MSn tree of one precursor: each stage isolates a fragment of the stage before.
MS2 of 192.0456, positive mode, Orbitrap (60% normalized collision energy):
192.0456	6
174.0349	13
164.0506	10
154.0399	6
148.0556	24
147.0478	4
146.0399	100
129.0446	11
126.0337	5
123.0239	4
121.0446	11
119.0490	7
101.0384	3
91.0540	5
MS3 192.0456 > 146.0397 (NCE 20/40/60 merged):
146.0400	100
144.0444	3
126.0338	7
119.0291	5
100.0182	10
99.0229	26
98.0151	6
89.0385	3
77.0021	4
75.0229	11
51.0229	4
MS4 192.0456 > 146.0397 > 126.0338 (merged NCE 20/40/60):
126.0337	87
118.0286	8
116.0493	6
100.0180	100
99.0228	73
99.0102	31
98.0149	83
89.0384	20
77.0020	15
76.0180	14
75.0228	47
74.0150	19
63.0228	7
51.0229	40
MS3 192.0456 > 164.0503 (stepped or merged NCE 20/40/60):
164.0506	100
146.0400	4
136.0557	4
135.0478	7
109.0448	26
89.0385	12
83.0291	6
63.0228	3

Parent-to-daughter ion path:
C10H7FNO2+ -(CH2O2)-> C9H5FN+ -(FH)-> C9H4N+
C10H7FNO2+ -(CO)-> C9H7FNO+
Ion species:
[M+H]+
What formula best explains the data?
C10H6FNO2
Name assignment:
5-fluoroisoquinoline-8-carboxylic acid
Proposed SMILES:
O=C(O)c1ccc(F)c2ccncc12
